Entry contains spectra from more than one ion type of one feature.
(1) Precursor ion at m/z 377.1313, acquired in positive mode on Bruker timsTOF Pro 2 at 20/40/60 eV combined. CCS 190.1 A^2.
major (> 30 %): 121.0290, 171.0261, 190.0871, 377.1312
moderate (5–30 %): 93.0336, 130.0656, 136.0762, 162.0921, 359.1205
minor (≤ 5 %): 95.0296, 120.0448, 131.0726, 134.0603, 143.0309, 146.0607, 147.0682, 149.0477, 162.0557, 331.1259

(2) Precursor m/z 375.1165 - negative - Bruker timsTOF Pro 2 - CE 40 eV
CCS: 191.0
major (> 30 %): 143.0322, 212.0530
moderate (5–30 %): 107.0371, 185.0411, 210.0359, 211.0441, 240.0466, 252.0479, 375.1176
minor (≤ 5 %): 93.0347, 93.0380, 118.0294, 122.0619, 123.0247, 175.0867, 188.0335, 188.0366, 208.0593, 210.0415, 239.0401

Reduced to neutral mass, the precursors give 376.1240 from 377.1313 as [M+H]+; 376.1238 from 375.1165 as [M-H]-.
Composition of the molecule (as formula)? C19H18F2N2O4. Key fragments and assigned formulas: from the [M-H]- precursor, 252.0479 C12H8F2NO3-, 212.0530 C10H8F2NO2-, 143.0322 C7H5F2O-. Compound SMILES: COc1ccccc1N1CCC(NC(=O)c2ccc(OC(F)F)cc2)C1=O.
